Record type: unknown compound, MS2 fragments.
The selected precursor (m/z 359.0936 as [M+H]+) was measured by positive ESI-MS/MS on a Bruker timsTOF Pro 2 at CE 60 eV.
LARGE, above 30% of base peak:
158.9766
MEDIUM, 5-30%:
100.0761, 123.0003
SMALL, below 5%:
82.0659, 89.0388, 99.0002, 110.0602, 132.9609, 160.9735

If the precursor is [M+H]+, then M = 359.0936 - 1.0073 = 358.0863 Da.
Tolerance 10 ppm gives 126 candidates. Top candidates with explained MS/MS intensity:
C14H19ClN4O3S -0.9 ppm, 99%
C13H16F5N2O2P -1.8 ppm, 99%
C9H16F2N6O5S -2.2 ppm, 99%
C14H16ClF5N2O -2.3 ppm, 99%
C16H20Cl2N2O3 +3.4 ppm, 99%
Tied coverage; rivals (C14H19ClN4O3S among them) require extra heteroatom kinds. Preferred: C16H20Cl2N2O3, +3.4 ppm, RDBE 7.
Observed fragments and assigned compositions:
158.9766 C7H5Cl2+, loss of C9H16N2O3
123.0003 C7H4Cl+, loss of C9H17ClN2O3
110.0602 C6H8NO+, loss of C10H13Cl2NO2
100.0761 C5H10NO+, loss of C11H11Cl2NO2
Final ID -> CC(=O)N1CCCC(O)(C(=O)N(C)Cc2c(Cl)cccc2Cl)C1 | C16H20Cl2N2O3
